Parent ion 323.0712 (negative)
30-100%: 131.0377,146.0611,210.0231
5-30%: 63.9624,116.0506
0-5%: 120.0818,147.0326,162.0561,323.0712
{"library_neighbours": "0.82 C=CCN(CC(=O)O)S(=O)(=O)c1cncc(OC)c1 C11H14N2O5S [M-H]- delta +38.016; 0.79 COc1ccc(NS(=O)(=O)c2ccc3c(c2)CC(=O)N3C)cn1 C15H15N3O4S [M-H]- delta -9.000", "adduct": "[M-H]-", "candidate_formulas": "C22H12O3 (-0.5 ppm), C9H19F3N2O3S2 (-1.4 ppm), C14H16N2O5S (+1.5 ppm), C7H13F5N6OS (-2.1 ppm), C15H18ClN2O2P (-3.0 ppm); 46 CHNOPSFCl formulas within 5 ppm", "formula": "C14H16N2O5S", "fragments": "210.0231 C9H8NO3S-; 146.0611 C9H8NO-; 131.0377 C8H5NO-; 116.0506 C8H6N-; 63.9624 O2S-", "groups": "carboxylic acid, lactam, sulfonamide, benzene ring, pyrrolidine", "smiles": "O=C1Cc2cc(S(=O)(=O)N3CCCC3C(=O)O)ccc2N1C", "instrument": "Orbitrap ID-X, MSn scans merged into one pseudo-MS2", "collision_energy": "merged NCE 20/30/40/60"}
